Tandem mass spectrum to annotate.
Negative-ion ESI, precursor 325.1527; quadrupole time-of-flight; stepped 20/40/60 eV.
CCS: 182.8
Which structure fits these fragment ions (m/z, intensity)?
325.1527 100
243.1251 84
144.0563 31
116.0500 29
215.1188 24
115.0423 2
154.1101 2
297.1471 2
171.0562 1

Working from [M-H]-: M = 325.1527 + 1.0073 = 326.1600 Da.
Of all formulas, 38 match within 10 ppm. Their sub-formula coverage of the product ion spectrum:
C15H18N8O -1.2 ppm, 100%
C17H21F3N2O -1.9 ppm, 100%
C19H22N2O3 -9.4 ppm, 100%
Fragment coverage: C15H18N8O equals C19H22N2O3. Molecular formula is C15H18N8O (-1.2 ppm, RDBE 11).
Peak-by-peak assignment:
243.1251 C13H15N4O-, loss of C2H2N4
144.0563 C8H6N3-, loss of C7H11N5O
Spectrum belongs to N-(2-methylpropyl)-N-[(1H-1,2,3,4-tetrazol-5-yl)methyl]-4-(1H-1,2,3-triazol-1-yl)benzamide (C15H18N8O); structure given as CC(C)CN(Cc1nnn[nH]1)C(=O)c1ccc(-n2ccnn2)cc1.
